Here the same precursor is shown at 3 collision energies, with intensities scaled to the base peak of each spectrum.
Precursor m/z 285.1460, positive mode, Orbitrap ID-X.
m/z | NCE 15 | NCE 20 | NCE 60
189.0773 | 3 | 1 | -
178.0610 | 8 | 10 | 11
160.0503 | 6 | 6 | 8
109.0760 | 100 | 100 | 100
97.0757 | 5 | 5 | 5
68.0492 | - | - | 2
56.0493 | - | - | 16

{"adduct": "[M+H]+", "fragments": "109.0760 C6H9N2+", "formula": "C14H16N6O", "smiles": "Cc1ccn2ncc(C(=O)NCc3cnn(C)c3C)c2n1"}
